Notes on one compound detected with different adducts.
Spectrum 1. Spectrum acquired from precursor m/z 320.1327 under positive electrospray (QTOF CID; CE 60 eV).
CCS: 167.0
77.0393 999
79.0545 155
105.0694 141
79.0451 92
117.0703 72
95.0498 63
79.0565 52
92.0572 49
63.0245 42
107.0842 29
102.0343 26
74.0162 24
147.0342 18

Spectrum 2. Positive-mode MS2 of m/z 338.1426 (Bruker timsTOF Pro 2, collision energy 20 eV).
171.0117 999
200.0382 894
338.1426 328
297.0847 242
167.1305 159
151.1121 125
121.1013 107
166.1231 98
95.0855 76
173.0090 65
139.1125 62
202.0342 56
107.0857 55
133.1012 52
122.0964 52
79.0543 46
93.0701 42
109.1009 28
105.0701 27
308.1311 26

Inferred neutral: 337.1360 from 320.1327 as [M+H-H2O]+; 337.1353 from 338.1426 as [M+H]+
{"formula": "C17H23NO4S", "fragments": "from the [M+H]+ precursor, 200.0382 C8H10NO3S+; 171.0117 C7H7O3S+; 167.1305 C10H17NO+; 151.1121 C10H15O+; 121.1013 C9H13+", "smiles": "COc1ccccc1S(=O)(=O)N1CC2(CCOCC2)C1C1CC1"}
